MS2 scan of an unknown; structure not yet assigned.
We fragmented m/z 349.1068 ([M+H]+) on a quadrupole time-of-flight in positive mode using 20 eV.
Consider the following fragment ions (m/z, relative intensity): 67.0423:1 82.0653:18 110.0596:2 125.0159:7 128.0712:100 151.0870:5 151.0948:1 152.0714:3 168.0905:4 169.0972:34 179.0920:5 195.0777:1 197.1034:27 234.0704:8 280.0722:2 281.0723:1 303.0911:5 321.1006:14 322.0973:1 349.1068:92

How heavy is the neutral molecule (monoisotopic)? 348.0989
Which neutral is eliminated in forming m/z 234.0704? C3H5N3O2
List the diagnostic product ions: 125.0159 = chlorobenzyl
What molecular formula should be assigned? C16H17ClN4O3
Number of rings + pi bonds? 10
Functional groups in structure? carboxylic acid, amide, benzene ring, aryl chloride
In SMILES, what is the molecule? O=C(Cc1ccc(Cl)cc1)NC1CC(C(=O)O)CC1n1ccnn1
